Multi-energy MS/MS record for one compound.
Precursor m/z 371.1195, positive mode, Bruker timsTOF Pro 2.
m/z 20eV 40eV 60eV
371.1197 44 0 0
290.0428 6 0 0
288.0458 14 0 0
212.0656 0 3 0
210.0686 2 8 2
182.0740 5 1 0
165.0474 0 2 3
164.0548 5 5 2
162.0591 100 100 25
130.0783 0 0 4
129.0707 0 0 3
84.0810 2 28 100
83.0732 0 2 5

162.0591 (C6H12NO2S+) rules the low-energy spectrum, and 84.0810 (C5H10N+) rules the high-energy one.
ADDUCT: [M+H]+
FORMULA: C17H23ClN2O3S
SMILES: O=S(C)(=O)N1CCCCC1C(=O)N1CCC(c2ccc(Cl)cc2)C1
